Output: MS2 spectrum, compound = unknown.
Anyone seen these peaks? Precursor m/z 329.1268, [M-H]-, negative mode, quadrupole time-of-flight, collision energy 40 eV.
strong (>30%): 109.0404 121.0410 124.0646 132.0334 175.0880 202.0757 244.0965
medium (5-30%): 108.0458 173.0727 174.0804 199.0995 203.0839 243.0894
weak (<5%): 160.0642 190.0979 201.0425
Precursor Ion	C16H17N4O4-
Fragments	175.0880 C10H11N2O-, 132.0334 C7H4N2O-, 124.0646 C6H8N2O-, 121.0410 C6H5N2O-, 109.0404 C5H5N2O-
Formula	C16H18N4O4
Rdbe	10
Groups	carboxylic acid; amide; pyridine
Smiles	CC(C)C(NC(=O)c1ccc(C(=O)O)cn1)c1nc(C2CC2)no1
